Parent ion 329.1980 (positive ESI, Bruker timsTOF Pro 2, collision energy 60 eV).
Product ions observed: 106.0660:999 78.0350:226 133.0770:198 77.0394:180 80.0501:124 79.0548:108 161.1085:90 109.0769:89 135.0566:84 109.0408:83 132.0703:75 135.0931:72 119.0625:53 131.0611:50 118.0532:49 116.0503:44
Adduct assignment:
[M+H]+
Molecular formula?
C18H24N4O2
RDB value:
9
Structural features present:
amide; pyridine; pyrazole
Propose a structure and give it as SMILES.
CCn1cc(C(=O)NC(C)c2cccnc2)c(C2CCOCC2)n1
